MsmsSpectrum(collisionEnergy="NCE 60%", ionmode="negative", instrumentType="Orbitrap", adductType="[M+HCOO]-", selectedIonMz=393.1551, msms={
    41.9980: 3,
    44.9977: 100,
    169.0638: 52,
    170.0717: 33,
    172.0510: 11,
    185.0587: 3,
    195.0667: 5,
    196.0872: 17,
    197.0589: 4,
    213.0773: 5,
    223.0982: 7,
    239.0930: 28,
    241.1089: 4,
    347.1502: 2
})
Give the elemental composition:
C20H20N4O2
MS2 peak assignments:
239.0930 C13H11N4O-; 213.0773 C11H9N4O-; 197.0589 C11H7N3O-; 170.0717 C10H8N3-; 169.0638 C10H7N3-
Which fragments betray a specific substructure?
41.9980 = cyanate
Which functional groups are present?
amide; alcohol; aniline nitrogen; benzene ring; pyrimidine
Which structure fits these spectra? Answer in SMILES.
c1(Nc2ccc(C(=O)NC(C)C(O)c3ccccc3)cc2)ncccn1
